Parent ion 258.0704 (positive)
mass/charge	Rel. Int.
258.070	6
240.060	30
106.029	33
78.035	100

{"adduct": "[M+H]+", "neutral_mass": "257.0623", "formula": "C13H11N3OS", "fragments": "240.060 C13H10N3S+, 106.029 C6H4NO+, 78.035 C5H4N+", "name": "N-(3-cyano-4,5-dimethylthiophen-2-yl)pyridine-2-carboxamide", "smiles": "Cc1sc(NC(=O)c2ccccn2)c(C#N)c1C", "instrument": "Bruker timsTOF Pro 2", "collision_energy": "20/40/60 eV combined", "ccs": "160.8"}
